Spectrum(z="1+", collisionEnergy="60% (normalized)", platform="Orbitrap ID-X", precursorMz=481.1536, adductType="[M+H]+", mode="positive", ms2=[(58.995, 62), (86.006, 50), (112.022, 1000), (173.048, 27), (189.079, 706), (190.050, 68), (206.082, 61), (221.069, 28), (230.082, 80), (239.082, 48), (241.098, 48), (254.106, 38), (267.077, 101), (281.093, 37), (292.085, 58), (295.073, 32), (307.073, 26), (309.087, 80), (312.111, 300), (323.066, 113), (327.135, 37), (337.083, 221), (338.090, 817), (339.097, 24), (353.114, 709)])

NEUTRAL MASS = 480.1467
PRECURSOR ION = C24H25N4O5S+
FRAGMENTS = 353.114 C19H17N2O5+, 337.083 C18H13N2O5+, 309.087 C17H13N2O4+, 189.079 C11H11NO2+, 112.022 C5H6NS+
FORMULA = C24H24N4O5S
RDBE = 15
CLASS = Ethers
GROUPS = methoxy, urea, benzene ring, pyridine, thiazole
SMILES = COc1cc(Oc2ccnc3cc(OC)c(OC)cc23)ccc1NC(=O)NC(C)c1nccs1
